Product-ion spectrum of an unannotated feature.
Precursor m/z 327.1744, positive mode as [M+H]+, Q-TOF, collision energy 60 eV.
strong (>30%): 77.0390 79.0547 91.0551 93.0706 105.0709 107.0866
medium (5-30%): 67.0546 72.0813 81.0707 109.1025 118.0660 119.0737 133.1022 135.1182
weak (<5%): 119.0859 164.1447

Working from [M+H]+: M = 327.1744 - 1.0073 = 326.1671 Da.
Mass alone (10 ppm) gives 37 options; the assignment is C16H26N2O3S, error +2.2 ppm, RDBE 5.
MS2 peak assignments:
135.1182 C10H15+, loss of C6H12N2O3S
107.0866 C8H11+, loss of C8H16N2O3S
105.0709 C8H9+, loss of C8H18N2O3S
93.0706 C7H9+, loss of C9H18N2O3S
91.0551 C7H7+, loss of C9H20N2O3S
81.0707 C6H9+, loss of C10H18N2O3S
79.0547 C6H7+, loss of C10H20N2O3S
77.0390 C6H5+, loss of C10H22N2O3S
72.0813 C4H10N+, loss of C12H17NO3S
Answer: C16H26N2O3S, CN(C(=O)CN1C2CC3CCC2(CS1(=O)=O)C3(C)C)C1CC1
